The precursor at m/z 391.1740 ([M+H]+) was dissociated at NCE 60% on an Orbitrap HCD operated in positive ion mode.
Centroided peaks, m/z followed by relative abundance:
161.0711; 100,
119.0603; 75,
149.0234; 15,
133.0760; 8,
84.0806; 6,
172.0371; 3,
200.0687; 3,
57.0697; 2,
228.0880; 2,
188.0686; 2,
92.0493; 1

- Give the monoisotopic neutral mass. 390.1667
- Which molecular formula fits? C20H21F3N4O
- Fragmentation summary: 161.0711 C9H9N2O+; 133.0760 C8H9N2+; 119.0603 C7H7N2+; 84.0806 C5H10N+
- Classification: Organoheterocyclic compounds > Diazinanes > Piperazines
- Moieties: tertiary amine; aniline nitrogen; benzene ring; piperazine; imidazole; trifluoromethyl
- Candidate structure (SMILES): O=c1[nH]c2ccccc2n1CCN1CCN(c2cccc(C(F)(F)F)c2)CC1
- Compound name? Flibanserin
